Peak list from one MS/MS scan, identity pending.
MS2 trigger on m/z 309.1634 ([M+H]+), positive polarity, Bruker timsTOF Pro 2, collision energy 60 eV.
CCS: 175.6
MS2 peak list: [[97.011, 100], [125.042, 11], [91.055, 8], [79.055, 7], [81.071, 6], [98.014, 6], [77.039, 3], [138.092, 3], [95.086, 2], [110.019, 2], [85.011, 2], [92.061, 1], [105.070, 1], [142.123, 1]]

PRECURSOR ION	C16H25N2O2S+
FORMULA	C16H24N2O2S
GROUPS	urea, pyrrolidine, thiophene
SMILES	C(CC)(NC(=O)N1CCC2(CCOCC2)C1)c1cccs1
